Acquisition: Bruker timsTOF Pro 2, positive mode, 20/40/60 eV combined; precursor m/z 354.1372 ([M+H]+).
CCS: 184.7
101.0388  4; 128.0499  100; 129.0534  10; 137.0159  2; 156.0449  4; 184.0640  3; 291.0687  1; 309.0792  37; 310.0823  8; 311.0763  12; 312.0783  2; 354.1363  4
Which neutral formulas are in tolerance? C20H20ClN3O (+1.2 ppm), C14H21F2NO7 (+3.7 ppm), C12H24ClF4N3S (-4.6 ppm), C8H22F3N7OS2 (+5.6 ppm), C15H22F3NO3S (+7.6 ppm); 68 CHNOPSFCl formulas within 10 ppm
Molecular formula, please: C20H20ClN3O
Top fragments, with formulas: 309.0792 C18H14ClN2O+; 156.0449 C10H6NO+; 128.0499 C9H6N+; 101.0388 C8H5+
Name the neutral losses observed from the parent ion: C2H7N (dimethylamine or ethylamine) to 309.0792
Can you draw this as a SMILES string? CN(C)C(CNC(=O)c1nccc2ccccc12)c1ccccc1Cl
